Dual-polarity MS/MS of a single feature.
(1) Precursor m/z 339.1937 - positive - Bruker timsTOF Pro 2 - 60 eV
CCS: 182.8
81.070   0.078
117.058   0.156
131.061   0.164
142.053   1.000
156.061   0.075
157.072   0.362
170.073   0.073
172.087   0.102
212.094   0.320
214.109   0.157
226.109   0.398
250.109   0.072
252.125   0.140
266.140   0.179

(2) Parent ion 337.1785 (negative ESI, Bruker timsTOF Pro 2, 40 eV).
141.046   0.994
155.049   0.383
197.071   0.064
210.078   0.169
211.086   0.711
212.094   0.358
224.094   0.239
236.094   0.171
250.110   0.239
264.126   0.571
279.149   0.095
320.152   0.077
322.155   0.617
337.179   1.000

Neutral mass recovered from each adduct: 338.1864 from 339.1937 as [M+H]+, 338.1858 from 337.1785 as [M-H]-.
Suggest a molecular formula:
C18H22N6O
Exercise: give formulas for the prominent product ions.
from the [M+H]+ precursor, 266.140 C15H16N5+, 226.109 C12H12N5+, 214.109 C11H12N5+, 212.094 C11H10N5+, 117.058 C8H7N+
Proposed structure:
Cn1c(-c2c[nH]c3ccccc23)nnc1N1CCCC(CC(N)=O)C1
